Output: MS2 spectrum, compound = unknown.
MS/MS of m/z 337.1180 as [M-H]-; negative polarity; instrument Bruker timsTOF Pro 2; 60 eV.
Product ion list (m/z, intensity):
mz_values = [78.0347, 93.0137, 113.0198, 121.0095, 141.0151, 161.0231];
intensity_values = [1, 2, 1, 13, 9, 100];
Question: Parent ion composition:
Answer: C17H16F3N2O2-
Question: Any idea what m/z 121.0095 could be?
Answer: C7H2FO-
Question: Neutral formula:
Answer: C17H17F3N2O2
Question: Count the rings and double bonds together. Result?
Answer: 9
Question: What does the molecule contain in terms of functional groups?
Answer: amide, benzene ring, pyridine, trifluoromethyl
Question: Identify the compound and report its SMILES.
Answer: CC(Oc1ccccc1C(F)(F)F)C(=O)NC(C)c1ccncc1
Question: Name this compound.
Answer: N-[1-(pyridin-4-yl)ethyl]-2-[2-(trifluoromethyl)phenoxy]propanamide
